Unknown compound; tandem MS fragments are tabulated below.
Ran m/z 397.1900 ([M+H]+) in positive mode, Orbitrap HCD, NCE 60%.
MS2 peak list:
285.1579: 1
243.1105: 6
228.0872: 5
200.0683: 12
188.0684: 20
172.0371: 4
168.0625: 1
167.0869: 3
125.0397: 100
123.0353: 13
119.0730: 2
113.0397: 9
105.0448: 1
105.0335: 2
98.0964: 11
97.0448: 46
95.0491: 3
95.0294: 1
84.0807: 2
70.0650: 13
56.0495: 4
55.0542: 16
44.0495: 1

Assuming [M+H]+, subtracting the adduct gives 397.1900 - 1.0073 = 396.1827 Da for the neutral.
Mass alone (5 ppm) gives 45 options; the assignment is C21H24F4N2O, error +0.6 ppm, RDBE 9.
Taking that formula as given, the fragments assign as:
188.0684 C9H9F3N+, loss of C12H16FNO
125.0397 C7H6FO+, loss of C14H19F3N2
97.0448 C6H6F+, loss of C15H19F3N2O
70.0650 C4H8N+, loss of C17H17F4NO
55.0542 C4H7+, loss of C17H18F4N2O
The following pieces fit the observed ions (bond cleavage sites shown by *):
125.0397 *COc1ccc(F)cc1
97.0448 *c1ccc(F)cc1
55.0542 *CCCC*
The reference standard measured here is 1-[4-(4-fluorophenoxy)butyl]-4-[3-(trifluoromethyl)phenyl]piperazine, C21H24F4N2O, Fc1ccc(OCCCCN2CCN(c3cccc(C(F)(F)F)c3)CC2)cc1.
